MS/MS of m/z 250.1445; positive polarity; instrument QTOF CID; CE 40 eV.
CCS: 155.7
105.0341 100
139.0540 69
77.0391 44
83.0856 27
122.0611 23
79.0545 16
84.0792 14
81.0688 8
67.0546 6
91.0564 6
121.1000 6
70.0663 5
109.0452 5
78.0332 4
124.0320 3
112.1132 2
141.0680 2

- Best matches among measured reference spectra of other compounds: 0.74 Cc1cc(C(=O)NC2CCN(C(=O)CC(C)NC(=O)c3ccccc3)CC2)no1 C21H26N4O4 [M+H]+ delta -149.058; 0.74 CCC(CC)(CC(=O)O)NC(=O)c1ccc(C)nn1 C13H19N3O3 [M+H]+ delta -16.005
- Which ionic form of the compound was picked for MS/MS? [M+H]+
- Mass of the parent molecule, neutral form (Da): 249.1365
- Write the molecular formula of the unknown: C14H19NO3
- Fragment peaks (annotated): 105.0341 C7H5O+, 83.0856 C6H11+, 77.0391 C6H5+
- Molecule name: 2,2,3-trimethyl-3-(phenylformamido)butanoic acid
- Deduced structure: c1ccc(C(=O)NC(C)(C)C(C)(C)C(=O)O)cc1
